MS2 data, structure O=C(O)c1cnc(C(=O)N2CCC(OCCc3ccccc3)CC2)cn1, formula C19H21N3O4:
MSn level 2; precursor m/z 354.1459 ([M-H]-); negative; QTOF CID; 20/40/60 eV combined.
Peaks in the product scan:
Peak m/z | RelativeIntensity | Ion
91.0552 | 3 | C7H7-
106.0175 | 3 | C5H2N2O-
122.0360 | 2 | C5H4N3O-
178.0987 | 2 | C9H12N3O-
188.0832 | 5 | C10H10N3O-
206.0939 | 15 | C10H12N3O2-
280.1453 | 2 | C17H18N3O-
310.1570 | 100 | C18H20N3O2-
354.1464 | 23 | C19H20N3O4-
